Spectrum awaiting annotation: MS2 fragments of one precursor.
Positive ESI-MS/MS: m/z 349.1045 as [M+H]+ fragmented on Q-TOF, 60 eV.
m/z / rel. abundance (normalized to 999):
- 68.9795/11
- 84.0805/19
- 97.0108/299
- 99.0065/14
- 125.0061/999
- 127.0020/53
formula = C17H20N2O2S2
smiles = Cc1ccc(C(=O)NC2CCN(C(=O)Cc3cccs3)CC2)s1
